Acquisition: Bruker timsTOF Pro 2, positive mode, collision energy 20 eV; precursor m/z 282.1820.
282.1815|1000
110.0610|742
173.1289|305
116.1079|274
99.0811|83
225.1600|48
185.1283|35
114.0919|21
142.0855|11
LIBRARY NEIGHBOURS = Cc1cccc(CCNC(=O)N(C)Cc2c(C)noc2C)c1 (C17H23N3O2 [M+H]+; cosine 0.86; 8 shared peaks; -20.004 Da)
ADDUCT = [M+H]+
NEUTRAL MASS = 281.1739
FORMULA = C14H23N3O3
SMILES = Cc1noc(C)c1CN(C)C(=O)NC(C)C1CCCO1
